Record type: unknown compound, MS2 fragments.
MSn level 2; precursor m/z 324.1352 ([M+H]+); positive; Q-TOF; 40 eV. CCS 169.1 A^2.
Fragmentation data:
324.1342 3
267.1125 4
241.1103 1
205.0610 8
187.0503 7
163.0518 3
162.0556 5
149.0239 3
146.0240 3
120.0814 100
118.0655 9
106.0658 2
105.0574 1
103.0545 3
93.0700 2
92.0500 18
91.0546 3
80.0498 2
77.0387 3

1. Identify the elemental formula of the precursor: C18H18N3O3+
2. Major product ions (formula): 120.0814 C8H10N+, 118.0655 C8H8N+, 92.0500 C6H6N+
3. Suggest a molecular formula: C18H17N3O3
4. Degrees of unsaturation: 12
5. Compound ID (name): 3-(pyridin-4-yl)propyl 4-(5-methyl-1,3,4-oxadiazol-2-yl)benzoate
6. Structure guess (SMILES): Cc1nnc(-c2ccc(C(=O)OCCCc3ccncc3)cc2)o1
